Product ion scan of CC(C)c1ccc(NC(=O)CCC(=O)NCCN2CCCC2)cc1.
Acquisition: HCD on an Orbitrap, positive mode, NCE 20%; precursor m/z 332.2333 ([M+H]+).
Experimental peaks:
332.2330 63, 314.2224 6, 261.1591 8, 243.1488 3, 197.1280 8, 144.0440 100, 126.0545 4, 98.0960 3
